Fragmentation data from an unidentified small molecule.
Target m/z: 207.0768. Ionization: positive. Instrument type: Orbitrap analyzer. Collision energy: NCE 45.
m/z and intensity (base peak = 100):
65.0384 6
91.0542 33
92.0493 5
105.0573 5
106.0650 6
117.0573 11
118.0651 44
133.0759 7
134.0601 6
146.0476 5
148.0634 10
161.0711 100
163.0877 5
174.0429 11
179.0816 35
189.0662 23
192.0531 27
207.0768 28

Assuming [M+H]+, subtracting the adduct gives 207.0768 - 1.0073 = 206.0695 Da for the neutral.
Accurate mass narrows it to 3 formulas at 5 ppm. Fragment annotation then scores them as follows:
C10H10N2O3 +1.9 ppm, 99%
C8H12F2N2S +2.9 ppm, 24%
C7H11FN2O4 -3.7 ppm, 3%
Under C10H10N2O3, m/z 161.0711 reads as C9H9N2O+; under C8H12F2N2S it has no valid formula.
Since C10H10N2O3 explains more fragment intensity than any rival, it was chosen (+1.9 ppm, RDBE 7).
Working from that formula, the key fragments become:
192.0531 C9H8N2O3+, loss of CH3
189.0662 C10H9N2O2+, loss of water (H2O)
179.0816 C9H11N2O2+, loss of carbon monoxide (CO)
174.0429 C9H6N2O2+, loss of CH5O
161.0711 C9H9N2O+, loss of formic acid (or H2O + CO) (CH2O2)
118.0651 C8H8N+, loss of C2H3NO3
117.0573 C8H7N+, loss of C2H4NO3
Confirmed: O=C1NCCN1c1cccc(C(=O)O)c1 (C10H10N2O3).
Heads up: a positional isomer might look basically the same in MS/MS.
